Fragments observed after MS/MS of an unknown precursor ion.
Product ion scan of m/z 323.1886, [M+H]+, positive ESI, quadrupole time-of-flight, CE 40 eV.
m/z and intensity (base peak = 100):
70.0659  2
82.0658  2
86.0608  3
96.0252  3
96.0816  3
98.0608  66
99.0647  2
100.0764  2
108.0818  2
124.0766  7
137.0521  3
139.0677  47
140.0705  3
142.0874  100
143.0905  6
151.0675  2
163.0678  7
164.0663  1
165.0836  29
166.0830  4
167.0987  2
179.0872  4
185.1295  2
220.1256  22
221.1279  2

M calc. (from [M+H]+): 323.1886 - 1.0073 = 322.1813 Da
Accurate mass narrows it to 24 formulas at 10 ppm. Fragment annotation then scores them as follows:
C13H24F2N4O3 -1.0 ppm, 58%
C16H23FN4O2 +2.5 ppm, 86%
C13H27FN4O2S -7.9 ppm, 66%
C11H26N6O3S +8.1 ppm, 68%
C14H31N2O2PS -9.5 ppm, 68%
Result: C16H23FN4O2 explains the most MS/MS signal at +2.5 ppm, RDBE 7.
Going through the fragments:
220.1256 C12H15FN3+, loss of C4H9NO2
165.0836 C9H10FN2+, loss of C7H14N2O2
163.0678 C9H8FN2+, loss of C7H16N2O2
142.0874 C7H12NO2+, loss of C9H12FN3
139.0677 C7H8FN2+, loss of C9H16N2O2
137.0521 C7H6FN2+, loss of C9H18N2O2
98.0608 C5H8NO+, loss of C11H16FN3O
86.0608 C4H8NO+, loss of C12H16FN3O
For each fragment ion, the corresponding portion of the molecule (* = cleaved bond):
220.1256 *CC(*)CN1CCN(c2ccc(F)cn2)CC1
165.0836 *CCN(CC*)c1ccc(F)cn1
163.0678 *CCN(CC*)c1ccc(F)cn1
142.0874 *CC(O)CN1CCCC1=O
On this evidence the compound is 1-{3-[4-(5-fluoropyridin-2-yl)piperazin-1-yl]-2-hydroxypropyl}pyrrolidin-2-one (C16H23FN4O2), SMILES C(O)(CN1CCN(c2ccc(F)cn2)CC1)CN1CCCC1=O.
Note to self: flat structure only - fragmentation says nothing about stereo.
